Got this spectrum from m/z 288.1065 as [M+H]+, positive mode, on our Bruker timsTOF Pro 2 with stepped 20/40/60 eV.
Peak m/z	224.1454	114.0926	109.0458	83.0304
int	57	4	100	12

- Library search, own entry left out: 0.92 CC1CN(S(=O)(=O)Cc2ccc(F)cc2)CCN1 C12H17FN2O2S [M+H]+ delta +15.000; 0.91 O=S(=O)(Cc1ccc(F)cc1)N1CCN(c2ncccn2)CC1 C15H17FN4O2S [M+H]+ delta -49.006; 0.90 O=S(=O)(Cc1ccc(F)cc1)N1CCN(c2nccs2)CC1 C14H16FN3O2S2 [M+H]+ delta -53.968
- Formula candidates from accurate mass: C13H18FNO3S (+0.3 ppm), C10H23Cl2N3S (+0.9 ppm), C9H17F3N3O2P (-6.4 ppm); 31 CHNOPSFCl formulas within 10 ppm
- Chemical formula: C13H18FNO3S
- Which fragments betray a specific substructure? 109.0458 = fluorobenzyl
- Substructure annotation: alcohol; sulfonamide; benzene ring; piperidine; aryl fluoride
- Putative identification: {1-[(3-fluorophenyl)methanesulfonyl]piperidin-3-yl}methanol
- Suggested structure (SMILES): O=S(=O)(Cc1cccc(F)c1)N1CCCC(CO)C1
